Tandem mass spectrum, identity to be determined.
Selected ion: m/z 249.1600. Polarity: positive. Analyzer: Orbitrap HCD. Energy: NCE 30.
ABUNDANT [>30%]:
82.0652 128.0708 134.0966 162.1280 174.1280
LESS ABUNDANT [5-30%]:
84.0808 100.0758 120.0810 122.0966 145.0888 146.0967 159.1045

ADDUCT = [M+H]+
PRECURSOR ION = C14H21N2O2+
FRAGMENTS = 174.1280 C12H16N+, 162.1280 C11H16N+, 134.0966 C9H12N+, 128.0708 C6H10NO2+, 82.0652 C5H8N+
FORMULA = C14H20N2O2
RDBE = 6
SMILES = c1cccc2c1CN(CC(=O)O)C(CC)CN2C
